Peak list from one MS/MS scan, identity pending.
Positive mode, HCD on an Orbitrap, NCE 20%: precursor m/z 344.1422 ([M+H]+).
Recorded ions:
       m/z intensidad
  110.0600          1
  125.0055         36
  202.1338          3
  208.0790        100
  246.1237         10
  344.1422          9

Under [M+H]+, neutral M equals 344.1422 - 1.0073 = 343.1349 Da.
Accurate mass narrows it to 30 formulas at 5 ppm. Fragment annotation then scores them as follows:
C18H21N3O2S -1.5 ppm, 100%
C11H18FN9OS +3.0 ppm, 100%
C15H22FN3O3S -4.9 ppm, 100%
No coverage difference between C18H21N3O2S and C11H18FN9OS was observed; formula = C18H21N3O2S (-1.5 ppm, RDBE 10).
Identify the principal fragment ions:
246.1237 C13H16N3O2+, loss of C5H6S
208.0790 C11H14NOS+, loss of C7H8N2O
125.0055 C6H5OS+, loss of C12H17N3O
Matched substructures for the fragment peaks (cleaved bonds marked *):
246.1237 *C(=O)N1CCC(COc2ccc(C3CC3)nn2)C1
208.0790 *CC1CCN(C(=O)c2cc(C)cs2)C1
125.0055 *C(=O)c1cc(C)cs1
Annotation: c1sc(C(=O)N2CCC(COc3ccc(C4CC4)nn3)C2)cc1C, C18H21N3O2S
Stereochemistry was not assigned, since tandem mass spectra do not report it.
